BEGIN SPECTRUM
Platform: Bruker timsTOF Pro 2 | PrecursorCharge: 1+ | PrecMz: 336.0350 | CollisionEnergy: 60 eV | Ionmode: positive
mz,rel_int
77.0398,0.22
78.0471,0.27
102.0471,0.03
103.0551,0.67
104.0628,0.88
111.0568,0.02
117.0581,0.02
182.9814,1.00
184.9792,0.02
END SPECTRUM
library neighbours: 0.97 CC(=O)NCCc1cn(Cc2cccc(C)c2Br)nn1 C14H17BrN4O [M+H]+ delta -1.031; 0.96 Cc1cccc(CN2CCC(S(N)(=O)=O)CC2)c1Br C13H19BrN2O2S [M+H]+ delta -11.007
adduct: [M+H]+
neutral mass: 335.0269
formula: C14H14BrN3O2
fragments: 182.9814 C8H8Br+, 104.0628 C8H8+, 103.0551 C8H7+, 77.0398 C6H5+
diagnostic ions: 77.0398 = phenyl
smiles: Cc1cccc(CNC(=O)c2ccc(=O)n(C)n2)c1Br
